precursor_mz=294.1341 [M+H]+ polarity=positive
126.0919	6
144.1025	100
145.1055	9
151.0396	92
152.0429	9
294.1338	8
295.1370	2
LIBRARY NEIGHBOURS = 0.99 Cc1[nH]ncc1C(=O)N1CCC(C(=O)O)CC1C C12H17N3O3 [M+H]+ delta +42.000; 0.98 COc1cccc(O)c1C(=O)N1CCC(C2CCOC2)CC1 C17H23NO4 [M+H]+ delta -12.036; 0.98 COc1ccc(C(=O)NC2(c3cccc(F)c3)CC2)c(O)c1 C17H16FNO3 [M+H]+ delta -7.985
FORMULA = C15H19NO5
SMILES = COc1ccc(C(=O)N2CC(C(=O)O)CCC2C)c(O)c1
INSTRUMENT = Bruker timsTOF Pro 2
COLLISION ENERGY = 20 eV
CCS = 166.4
